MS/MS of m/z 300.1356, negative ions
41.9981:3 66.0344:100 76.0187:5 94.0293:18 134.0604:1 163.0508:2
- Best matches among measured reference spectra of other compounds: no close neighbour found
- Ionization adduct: [M-H]-
- Suggest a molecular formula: C16H19N3O3
- Notable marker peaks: 41.9981 = cyanate
- Functional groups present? amide; pyridine
- Which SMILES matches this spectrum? C(Cn1cccc1)NC(=O)c1ccc(OC2CCOC2)nc1
- Instrument: Orbitrap ID-X
- CE: 45% (normalized)
